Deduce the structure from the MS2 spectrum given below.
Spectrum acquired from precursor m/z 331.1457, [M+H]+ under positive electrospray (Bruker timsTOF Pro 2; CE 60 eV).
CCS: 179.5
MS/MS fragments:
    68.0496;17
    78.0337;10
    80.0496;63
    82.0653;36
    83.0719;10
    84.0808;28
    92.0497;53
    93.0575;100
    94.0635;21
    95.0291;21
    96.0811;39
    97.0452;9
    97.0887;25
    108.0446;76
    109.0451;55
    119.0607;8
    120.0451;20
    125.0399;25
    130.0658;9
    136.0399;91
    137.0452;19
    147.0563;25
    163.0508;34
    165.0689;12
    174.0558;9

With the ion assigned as [M+H]+, the free molecule has mass 331.1457 - 1.0073 = 330.1384.
Taking C18H19FN2O3 from the 57 candidates at 10 ppm (+1.4 ppm error, RDBE 10).
Major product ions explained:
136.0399 C7H6NO2+, loss of C11H14FNO
109.0451 C7H6F+, loss of C11H14N2O3; fluorobenzyl
108.0446 C6H6NO+, loss of C12H14FNO2
96.0811 C6H10N+, loss of C12H10FNO3
93.0575 C6H7N+, loss of C12H13FNO3
92.0497 C6H6N+, loss of C12H14FNO3
84.0808 C5H10N+, loss of C13H10FNO3; tetrahydropyridinium (piperidine type)
82.0653 C5H8N+, loss of C13H12FNO3
80.0496 C5H6N+, loss of C13H14FNO3
Structural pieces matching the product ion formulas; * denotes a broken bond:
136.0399 *Cc1ncccc1C(=O)O
108.0446 *C(=O)c1cccnc1*
96.0811 *CN1CCC(*)CC1
93.0575 *Cc1ncccc1*
Formula C18H19FN2O3 - structure O=C(O)c1cccnc1CN1CCC(Oc2ccc(F)cc2)CC1.
